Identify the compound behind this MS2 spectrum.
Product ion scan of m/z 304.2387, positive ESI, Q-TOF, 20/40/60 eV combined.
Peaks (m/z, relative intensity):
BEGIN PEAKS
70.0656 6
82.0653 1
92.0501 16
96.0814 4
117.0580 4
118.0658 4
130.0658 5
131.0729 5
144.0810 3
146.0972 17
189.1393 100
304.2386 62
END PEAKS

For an [M+H]+ ion, the uncharged species has mass 304.2387 - 1.0073 = 303.2314 Da.
6 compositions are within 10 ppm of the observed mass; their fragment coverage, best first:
C18H29N3O +1.2 ppm, 100%
C11H26FN9 +6.3 ppm, 73%
C15H30FN3O2 -2.6 ppm, 6%
Preferred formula C18H29N3O -- +1.2 ppm, RDBE 6, strongest fragment support.
Going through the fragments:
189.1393 C12H17N2+, loss of C6H13NO
146.0972 C10H12N+, loss of C8H18N2O
131.0729 C9H9N+, loss of C9H21N2O
130.0658 C9H8N+, loss of C9H22N2O
118.0658 C8H8N+, loss of C10H22N2O
117.0580 C8H7N+, loss of C10H23N2O
96.0814 C6H10N+, loss of C12H20N2O
92.0501 C6H6N+, loss of C12H24N2O
70.0656 C4H8N+, loss of C14H22N2O
Solution: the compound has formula C18H29N3O and SMILES CC(C)C(C)NC(=O)CN1CCC(Cc2cccnc2)CC1.
Stereochemistry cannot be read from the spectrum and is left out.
